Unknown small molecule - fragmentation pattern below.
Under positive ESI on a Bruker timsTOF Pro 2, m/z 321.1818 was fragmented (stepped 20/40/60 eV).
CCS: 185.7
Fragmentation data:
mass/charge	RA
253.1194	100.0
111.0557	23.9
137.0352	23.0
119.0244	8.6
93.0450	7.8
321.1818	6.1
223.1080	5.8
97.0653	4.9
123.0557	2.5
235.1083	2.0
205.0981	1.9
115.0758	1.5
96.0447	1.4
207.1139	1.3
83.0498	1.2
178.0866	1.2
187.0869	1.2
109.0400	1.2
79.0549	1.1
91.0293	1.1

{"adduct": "[M+H]+", "formula": "C17H24N2O4", "smiles": "O=C(Nc1ccc(OC2CCCC2)nc1)C1(CO)CCOCC1"}
